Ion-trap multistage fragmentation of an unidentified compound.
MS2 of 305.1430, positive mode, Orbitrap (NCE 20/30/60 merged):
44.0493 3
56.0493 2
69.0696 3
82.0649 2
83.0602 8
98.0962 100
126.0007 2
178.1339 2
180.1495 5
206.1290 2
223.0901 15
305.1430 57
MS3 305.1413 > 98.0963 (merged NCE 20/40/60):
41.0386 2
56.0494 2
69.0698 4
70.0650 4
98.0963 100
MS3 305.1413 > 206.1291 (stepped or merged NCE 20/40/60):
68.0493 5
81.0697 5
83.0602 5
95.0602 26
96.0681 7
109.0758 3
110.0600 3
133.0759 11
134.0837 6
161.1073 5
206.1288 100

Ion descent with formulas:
C15H21N4OS+ -(C9H9N3OS)-> C6H12N+
C15H21N4OS+ -(C4H5NS)-> C11H16N3O+
{"adduct": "[M+H]+", "formula": "C15H20N4OS", "smiles": "Cc1nccn1CC1CCN(C(=O)Nc2cccs2)CC1"}
